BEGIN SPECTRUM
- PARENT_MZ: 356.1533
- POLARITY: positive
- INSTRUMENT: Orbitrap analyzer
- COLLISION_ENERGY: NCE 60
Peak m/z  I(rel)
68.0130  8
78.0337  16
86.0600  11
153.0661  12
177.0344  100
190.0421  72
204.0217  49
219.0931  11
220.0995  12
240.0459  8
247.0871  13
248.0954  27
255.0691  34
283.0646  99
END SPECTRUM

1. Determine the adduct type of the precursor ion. [M+H]+
2. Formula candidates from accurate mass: C20H22ClN3O (+2.5 ppm), C10H23ClFN9S (-2.7 ppm), C19H22N3O2P (+3.0 ppm); 28 CHNOPSFCl formulas within 5 ppm
3. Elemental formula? C20H22ClN3O
4. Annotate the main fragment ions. 283.0646 C16H12ClN2O+; 255.0691 C15H12ClN2+; 78.0337 C5H4N+
5. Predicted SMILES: CC(C)(C)NCc1ccc(Nc2ccnc3cc(Cl)ccc23)cc1O
6. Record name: N-tert-butyl isoquine
